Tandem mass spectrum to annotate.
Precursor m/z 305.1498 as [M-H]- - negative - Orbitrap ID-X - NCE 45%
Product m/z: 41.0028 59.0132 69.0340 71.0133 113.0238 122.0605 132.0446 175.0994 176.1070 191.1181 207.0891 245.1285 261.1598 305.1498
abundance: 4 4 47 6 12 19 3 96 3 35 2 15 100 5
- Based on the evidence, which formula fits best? C16H22N2O4
- Structure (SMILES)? O=C(O)CCCC(=O)Nc1ccc(CN2CCOCC2)cc1
